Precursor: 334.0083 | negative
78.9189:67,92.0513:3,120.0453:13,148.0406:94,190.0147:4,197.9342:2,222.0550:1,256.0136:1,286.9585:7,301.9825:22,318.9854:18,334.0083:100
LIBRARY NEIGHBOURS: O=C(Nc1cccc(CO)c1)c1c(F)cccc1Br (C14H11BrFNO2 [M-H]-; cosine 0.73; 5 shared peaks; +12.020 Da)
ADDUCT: [M-H]-
FORMULA: C15H14BrNO3
GROUPS: amide; phenol; methoxy; benzene ring; aryl bromide
SMILES: COc1cc(Br)ccc1C(=O)Nc1ccc(O)cc1C
NAME: 4-bromo-N-(4-hydroxy-2-methylphenyl)-2-methoxybenzamide
INSTRUMENT: Bruker timsTOF Pro 2
COLLISION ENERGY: stepped 20/40/60 eV
CCS: 170.4
